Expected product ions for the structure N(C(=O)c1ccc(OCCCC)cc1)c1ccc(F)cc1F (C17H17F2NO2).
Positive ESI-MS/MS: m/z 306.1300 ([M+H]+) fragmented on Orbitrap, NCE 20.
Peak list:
≤ 5 %	57.0699 [C4H9+] 151.1115 [C10H15O+] 250.0675 [C13H10F2NO2+]
5–30 %	95.0492 [C6H7O+] 121.0285 [C7H5O2+]
> 30 %	177.0913 [C11H13O2+] 306.1306 [C17H18F2NO2+]
